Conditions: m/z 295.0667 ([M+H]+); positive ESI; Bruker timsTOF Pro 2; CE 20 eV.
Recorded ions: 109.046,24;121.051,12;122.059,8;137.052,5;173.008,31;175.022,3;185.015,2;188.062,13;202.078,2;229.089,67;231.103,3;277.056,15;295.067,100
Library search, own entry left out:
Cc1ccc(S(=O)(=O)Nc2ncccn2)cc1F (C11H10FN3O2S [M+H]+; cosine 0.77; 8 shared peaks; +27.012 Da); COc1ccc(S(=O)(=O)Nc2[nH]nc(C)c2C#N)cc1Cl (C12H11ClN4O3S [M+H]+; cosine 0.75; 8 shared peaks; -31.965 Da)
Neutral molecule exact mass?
294.0587
Possible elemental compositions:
C12H11FN4O2S (+2.5 ppm), C19H12ClF (-5.9 ppm), C9H17F3O3S2 (+7.8 ppm), C13H12FN2O3P (+8.4 ppm); 57 CHNOPSFCl formulas within 10 ppm
Identify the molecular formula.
C12H11FN4O2S
Major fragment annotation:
277.056 C12H10FN4OS+; 175.022 C7H8FO2S+; 173.008 C7H6FO2S+; 109.046 C7H6F+
Neutral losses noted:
H2O (water) to 277.056
Which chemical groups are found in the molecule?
nitrile; sulfonamide; benzene ring; pyrazole; aryl fluoride
In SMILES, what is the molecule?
Cc1ccc(S(=O)(=O)Nc2[nH]nc(C)c2C#N)cc1F
Common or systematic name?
N-(4-cyano-3-methyl-1H-pyrazol-5-yl)-3-fluoro-4-methylbenzene-1-sulfonamide
